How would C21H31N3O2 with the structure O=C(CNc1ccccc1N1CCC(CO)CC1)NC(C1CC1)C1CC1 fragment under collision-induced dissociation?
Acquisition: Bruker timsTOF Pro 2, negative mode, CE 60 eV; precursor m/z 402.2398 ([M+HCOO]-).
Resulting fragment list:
- Large: 109.0150, 117.0453 [C7H5N2-], 121.0762 [C7H9N2-], 145.0789 [C9H9N2-]
- Medium: 131.0600 [C8H7N2-], 258.1616 [C15H20N3O-], 326.2208 [C20H28N3O-]
